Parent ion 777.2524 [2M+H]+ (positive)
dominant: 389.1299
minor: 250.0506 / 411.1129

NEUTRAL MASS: 388.1223
FORMULA: C23H17FN2O3
PRECURSOR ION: C46H35F2N4O6+
FRAGMENTS: 389.1299 C23H18FN2O3+
INSTRUMENT: Bruker timsTOF Pro 2
COLLISION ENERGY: 40 eV
CCS: 265.2
